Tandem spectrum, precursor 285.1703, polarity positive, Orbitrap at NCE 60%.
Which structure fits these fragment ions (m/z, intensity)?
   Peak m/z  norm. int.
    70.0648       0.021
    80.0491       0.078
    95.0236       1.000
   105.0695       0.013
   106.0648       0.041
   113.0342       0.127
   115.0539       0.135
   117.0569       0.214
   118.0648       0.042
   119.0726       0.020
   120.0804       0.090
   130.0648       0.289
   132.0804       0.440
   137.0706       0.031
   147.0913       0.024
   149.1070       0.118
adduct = [M+H]+
formula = C16H20N4O
smiles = CC(C)n1nccc1C(=O)N1CCCC1c1cccnc1
